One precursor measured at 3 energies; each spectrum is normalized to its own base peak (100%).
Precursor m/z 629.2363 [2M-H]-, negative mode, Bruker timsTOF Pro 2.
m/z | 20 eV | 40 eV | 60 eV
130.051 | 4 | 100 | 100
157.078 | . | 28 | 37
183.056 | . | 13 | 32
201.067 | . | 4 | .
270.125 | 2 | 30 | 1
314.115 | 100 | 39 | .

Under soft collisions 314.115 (C16H16N3O4-) leads; under hard collisions 130.051 (C5H8NO3-) leads.
FRAGMENTS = 314.115 C16H16N3O4-; 270.125 C15H16N3O2-; 183.056 C11H7N2O-; 157.078 C10H9N2-; 130.051 C5H8NO3-
FORMULA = C16H17N3O4
SMILES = O=C(O)C1COCCN1C(=O)Cc1ccc(-n2cccn2)cc1
